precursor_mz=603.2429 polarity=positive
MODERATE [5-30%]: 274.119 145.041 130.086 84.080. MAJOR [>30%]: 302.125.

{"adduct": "[2M+H]+", "formula": "C14H15N5O3", "fragments": "302.125 C14H16N5O3+; 130.086 C6H12NO2+; 84.080 C5H10N+", "groups": "carboxylic acid; amide; benzene ring; pyrrolidine", "smiles": "CC1(C(=O)O)CCN(C(=O)c2ccc(-n3cnnn3)cc2)C1", "instrument": "Bruker timsTOF Pro 2", "collision_energy": "20 eV", "ccs": "229.1"}
